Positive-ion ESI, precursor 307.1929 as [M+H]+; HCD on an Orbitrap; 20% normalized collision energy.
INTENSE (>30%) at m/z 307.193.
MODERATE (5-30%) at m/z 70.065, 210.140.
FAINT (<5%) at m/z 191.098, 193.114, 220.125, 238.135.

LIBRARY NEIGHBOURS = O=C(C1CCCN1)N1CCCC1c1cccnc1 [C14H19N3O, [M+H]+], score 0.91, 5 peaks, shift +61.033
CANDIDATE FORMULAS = C16H23FN4O (+0.1 ppm), C13H24F2N4O2 (-3.6 ppm), C19H22N4 (+3.8 ppm); 8 CHNOPSFCl formulas within 5 ppm
FORMULA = C16H23FN4O
FRAGMENTS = 210.140 C11H17FN3+, 193.114 C11H14FN2+, 70.065 C4H8N+
DIAGNOSTIC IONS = 70.065 = pyrrolinium (proline/pyrrolidine immonium)
SMILES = C1C(CNC(=O)C2CCCN2)CCCN1c1ccc(F)cn1
